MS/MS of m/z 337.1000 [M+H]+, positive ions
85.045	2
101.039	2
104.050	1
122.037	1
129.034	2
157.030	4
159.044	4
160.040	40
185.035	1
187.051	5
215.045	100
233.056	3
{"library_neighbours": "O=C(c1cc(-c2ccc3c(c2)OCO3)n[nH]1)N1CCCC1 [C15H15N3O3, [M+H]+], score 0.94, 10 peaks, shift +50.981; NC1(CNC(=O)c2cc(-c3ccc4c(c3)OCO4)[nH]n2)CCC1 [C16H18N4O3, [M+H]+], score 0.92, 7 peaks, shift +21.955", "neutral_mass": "336.0922", "candidate_formulas": "C16H14F2N2O4 (+1.7 ppm), C11H23ClFO6P (+6.7 ppm), C10H13N10O2P (-9.9 ppm); 93 CHNOPSFCl formulas within 10 ppm", "formula": "C16H14F2N2O4", "fragments": "215.045 C11H7N2O3+, 187.051 C10H7N2O2+", "smiles": "O=C(OCC1CC(F)(F)C1)c1cc(-c2ccc3c(c2)OCO3)n[nH]1", "instrument": "Bruker timsTOF Pro 2", "collision_energy": "40 eV", "ccs": "178.6"}
